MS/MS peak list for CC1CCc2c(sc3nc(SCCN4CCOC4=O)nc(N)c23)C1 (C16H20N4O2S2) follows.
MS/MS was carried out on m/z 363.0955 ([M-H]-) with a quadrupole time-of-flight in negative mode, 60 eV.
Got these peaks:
large (> 30 %) at m/z 164.053	86.025 [C3H4NO2-].
medium (5–30 %) at m/z 250.050 [C11H12N3S2-]	250.045	218.079	218.075 [C11H12N3S-]	216.063	216.058	174.013 [C8H4N3S-]	151.026	149.029	148.021.
